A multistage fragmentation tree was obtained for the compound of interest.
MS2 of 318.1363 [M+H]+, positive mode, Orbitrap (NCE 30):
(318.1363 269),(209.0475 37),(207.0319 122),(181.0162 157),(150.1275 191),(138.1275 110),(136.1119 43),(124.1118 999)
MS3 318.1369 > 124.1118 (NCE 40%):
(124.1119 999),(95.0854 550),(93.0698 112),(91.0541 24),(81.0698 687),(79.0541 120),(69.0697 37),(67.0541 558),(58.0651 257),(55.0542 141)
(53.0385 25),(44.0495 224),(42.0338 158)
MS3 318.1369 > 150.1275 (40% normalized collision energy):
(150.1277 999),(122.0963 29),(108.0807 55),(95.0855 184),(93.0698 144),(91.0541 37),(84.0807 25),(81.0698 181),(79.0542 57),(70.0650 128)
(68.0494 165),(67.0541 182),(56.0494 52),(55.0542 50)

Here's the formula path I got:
C17H21ClN3O+ -(C9H7ClN2O)-> C8H14N+
C17H21ClN3O+ -(C7H5ClN2O)-> C10H16N+
Identify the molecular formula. C17H20ClN3O
Propose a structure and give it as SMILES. Clc1ccc2oc(N3CC(N4CC5CCCC5C4)C3)nc2c1
